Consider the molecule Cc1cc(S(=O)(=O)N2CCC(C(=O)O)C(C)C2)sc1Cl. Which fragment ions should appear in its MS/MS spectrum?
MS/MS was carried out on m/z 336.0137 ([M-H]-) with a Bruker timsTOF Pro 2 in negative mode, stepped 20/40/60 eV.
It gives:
STRONG [>30%] | 130.9725 [C5H4ClS-]	194.9340 [C5H4ClO2S2-]	336.0135 [C12H15ClNO4S2-]
MEDIUM [5-30%] | 209.9452 [C5H5ClNO2S2-]	292.0245 [C11H15ClNO2S2-]
WEAK [<5%] | 97.0115 [C5H5S-]	119.0498
Ion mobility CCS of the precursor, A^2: 180.6
